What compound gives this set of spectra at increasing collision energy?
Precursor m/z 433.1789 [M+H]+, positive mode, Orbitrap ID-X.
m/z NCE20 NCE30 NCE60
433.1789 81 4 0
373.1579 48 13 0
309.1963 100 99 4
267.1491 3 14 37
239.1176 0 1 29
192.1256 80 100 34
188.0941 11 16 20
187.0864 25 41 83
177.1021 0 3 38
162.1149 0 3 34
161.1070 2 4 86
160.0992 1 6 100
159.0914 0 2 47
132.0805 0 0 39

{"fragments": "373.1579 C20H25N2O3S+; 192.1256 C11H16N2O+; 188.0941 C11H12N2O+; 187.0864 C11H11N2O+; 177.1021 C10H13N2O+; 162.1149 C10H14N2+; 161.1070 C10H13N2+; 160.0992 C10H12N2+", "formula": "C22H28N2O5S", "smiles": "CCCOc1ccc(S(=O)(=O)Nc2ccc3c(c2)N(C(=O)COC)CCC3)cc1C"}
